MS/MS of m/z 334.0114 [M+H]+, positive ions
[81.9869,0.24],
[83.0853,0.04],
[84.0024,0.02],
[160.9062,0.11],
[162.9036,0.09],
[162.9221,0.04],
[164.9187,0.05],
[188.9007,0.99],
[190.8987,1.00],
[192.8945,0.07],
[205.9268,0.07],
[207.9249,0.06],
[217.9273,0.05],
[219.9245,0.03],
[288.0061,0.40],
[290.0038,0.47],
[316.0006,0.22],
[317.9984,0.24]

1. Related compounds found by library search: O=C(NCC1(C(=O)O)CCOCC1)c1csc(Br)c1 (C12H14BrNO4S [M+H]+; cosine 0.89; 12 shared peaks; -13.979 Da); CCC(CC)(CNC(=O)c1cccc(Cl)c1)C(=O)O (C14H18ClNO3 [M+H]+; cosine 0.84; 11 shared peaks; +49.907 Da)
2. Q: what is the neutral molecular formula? C12H16BrNO3S
3. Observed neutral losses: CH2O2 (formic acid (or H2O + CO)) to 288.0061
4. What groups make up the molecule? carboxylic acid, amide, thiophene, aryl bromide
5. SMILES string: CCC(CC)(CNC(=O)c1csc(Br)c1)C(=O)O
6. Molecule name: 2-{[(5-bromothiophen-3-yl)formamido]methyl}-2-ethylbutanoic acid
7. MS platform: Bruker timsTOF Pro 2
8. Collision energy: 20/40/60 eV combined
9. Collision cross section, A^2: 166.7
